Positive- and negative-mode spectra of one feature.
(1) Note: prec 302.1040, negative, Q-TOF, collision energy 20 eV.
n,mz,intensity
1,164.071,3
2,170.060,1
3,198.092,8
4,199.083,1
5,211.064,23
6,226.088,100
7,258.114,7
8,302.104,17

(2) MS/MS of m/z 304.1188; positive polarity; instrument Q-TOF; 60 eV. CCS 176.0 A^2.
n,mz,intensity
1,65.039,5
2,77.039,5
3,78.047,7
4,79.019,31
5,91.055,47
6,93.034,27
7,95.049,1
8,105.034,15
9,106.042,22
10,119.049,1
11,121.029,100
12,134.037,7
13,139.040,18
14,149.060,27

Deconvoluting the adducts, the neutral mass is 303.1113 from 302.1040 as [M-H]-, 303.1115 from 304.1188 as [M+H]+.
1. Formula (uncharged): C16H17NO5
2. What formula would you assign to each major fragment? from the [M+H]+ precursor, 149.060 C9H9O2+; 121.029 C7H5O2+; 93.034 C6H5O+; 91.055 C7H7+; 79.019 C5H3O+
3. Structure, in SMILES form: COc1ccc(C)cc1C(=O)NCc1cc(C(=O)O)c(C)o1
